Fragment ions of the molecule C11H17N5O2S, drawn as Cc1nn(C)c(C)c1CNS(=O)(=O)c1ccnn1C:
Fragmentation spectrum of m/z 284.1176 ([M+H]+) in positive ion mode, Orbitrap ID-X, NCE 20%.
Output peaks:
- Big peaks (>30%): 111.0916, 123.0916, 284.1177
- Mid-size peaks (5-30%): 162.0332
- Small peaks (<5%): 145.0066
